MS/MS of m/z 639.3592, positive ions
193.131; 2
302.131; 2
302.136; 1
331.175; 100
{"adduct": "[2M+Na]+", "formula": "C15H24N4O3", "precursor_ion": "C30H48N8NaO6+", "name": "N-cyclohexyl-3-[(5-ethoxy-1H-pyrazol-3-yl)formamido]propanamide", "smiles": "CCOc1cc(C(=O)NCCC(=O)NC2CCCCC2)n[nH]1", "instrument": "Bruker timsTOF Pro 2", "collision_energy": "60 eV", "ccs": "258.4"}
